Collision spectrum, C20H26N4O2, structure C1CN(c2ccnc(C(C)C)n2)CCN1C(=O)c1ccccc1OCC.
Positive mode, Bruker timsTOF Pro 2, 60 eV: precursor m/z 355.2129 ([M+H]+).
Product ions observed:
high (30-100%) | 121.030	121.066	150.104	164.119	205.146
mid (5-30%) | 77.040	91.055	93.035	93.071	103.055	122.084	131.050	136.091	138.104	160.077	162.102	188.071	190.087	191.129	207.161
CCS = 192.1
